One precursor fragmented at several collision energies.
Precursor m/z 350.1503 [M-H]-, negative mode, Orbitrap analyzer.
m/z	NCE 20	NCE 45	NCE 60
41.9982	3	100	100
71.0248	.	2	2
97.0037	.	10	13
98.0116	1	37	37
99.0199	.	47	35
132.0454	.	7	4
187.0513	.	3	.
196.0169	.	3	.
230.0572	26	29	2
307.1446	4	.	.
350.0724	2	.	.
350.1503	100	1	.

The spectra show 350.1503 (C20H20N3O3-) as the strongest signal at low energy, with 41.9982 (CNO-) taking its place at high energy.
FORMULA: C20H21N3O3
SMILES: CC(C)(C(=O)Nc1ccc(CC2NC(=O)NC2=O)cc1)c1ccccc1
